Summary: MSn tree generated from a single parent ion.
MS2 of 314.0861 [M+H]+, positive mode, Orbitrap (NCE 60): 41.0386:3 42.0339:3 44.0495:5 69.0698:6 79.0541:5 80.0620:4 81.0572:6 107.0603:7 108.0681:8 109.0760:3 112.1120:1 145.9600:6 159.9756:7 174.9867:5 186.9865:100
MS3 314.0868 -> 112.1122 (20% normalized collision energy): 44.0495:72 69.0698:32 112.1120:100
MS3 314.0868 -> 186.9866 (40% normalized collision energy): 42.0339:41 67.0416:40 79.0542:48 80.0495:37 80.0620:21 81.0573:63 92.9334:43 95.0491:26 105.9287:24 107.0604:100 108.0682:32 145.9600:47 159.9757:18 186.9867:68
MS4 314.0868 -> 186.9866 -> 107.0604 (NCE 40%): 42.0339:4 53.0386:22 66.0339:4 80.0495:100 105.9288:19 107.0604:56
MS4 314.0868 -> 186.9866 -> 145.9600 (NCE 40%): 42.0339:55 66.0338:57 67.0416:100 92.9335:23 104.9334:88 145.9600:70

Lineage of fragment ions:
C13H21BrN3O+ -(C6H7BrN2O)-> C7H14N+
C13H21BrN3O+ -(C7H13NO)-> C6H8BrN2+ -(BrH)-> C6H7N2+
C13H21BrN3O+ -(C7H13NO)-> C6H8BrN2+ -(C2H3N)-> C4H5BrN+
formula	C13H20BrN3O
smiles	Cc1nn(CC(=O)N(C)C2CCCC2)c(C)c1Br
